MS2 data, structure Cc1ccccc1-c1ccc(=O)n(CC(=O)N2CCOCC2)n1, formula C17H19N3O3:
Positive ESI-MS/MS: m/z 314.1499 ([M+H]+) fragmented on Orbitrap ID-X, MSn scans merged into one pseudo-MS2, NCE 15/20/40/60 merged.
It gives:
91.0542	13
115.0541	9
120.0807	5
142.0650	6
144.0806	14
154.0650	4
155.0602	6
156.0680	6
171.0916	27
184.0631	7
199.0866	100
227.0817	86
